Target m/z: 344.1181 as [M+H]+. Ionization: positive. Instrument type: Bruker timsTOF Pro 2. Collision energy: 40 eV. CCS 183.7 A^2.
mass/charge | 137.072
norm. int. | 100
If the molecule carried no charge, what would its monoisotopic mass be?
343.1103
Elemental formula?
C16H17N5O2S
Peak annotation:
137.072 C7H9N2O+
Annotation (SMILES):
COc1ccc(-c2nsc(NC(=O)c3c(C)nn(C)c3C)n2)cc1
